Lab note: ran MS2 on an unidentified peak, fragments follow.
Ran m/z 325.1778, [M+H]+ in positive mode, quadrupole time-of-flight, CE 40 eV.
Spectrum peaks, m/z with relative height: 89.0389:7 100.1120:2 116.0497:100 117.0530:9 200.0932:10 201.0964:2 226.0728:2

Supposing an [M+H]+ ion, M works out to 325.1778 - 1.0073 = 324.1705 Da.
Elemental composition C17H20N6O (+2.0 ppm, RDBE 11), picked from 35 formulas within 10 ppm.
Can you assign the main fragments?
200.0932 C10H10N5+, loss of C7H11NO
116.0497 C8H6N+, loss of C9H15N5O
89.0389 C7H5+, loss of C10H16N6O
Interpreted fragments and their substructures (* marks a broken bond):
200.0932 *Nc1ncn(Cc2ccc(C#N)cc2)n1
116.0497 *Cc1ccc(C#N)cc1
89.0389 *Cc1ccc(*)cc1
Conclusion: 1-{1-[(4-cyanophenyl)methyl]-1H-1,2,4-triazol-3-yl}-3-(2-cyclobutylethyl)urea, C17H20N6O, N(CCC1CCC1)C(=O)Nc1ncn(Cc2ccc(C#N)cc2)n1.
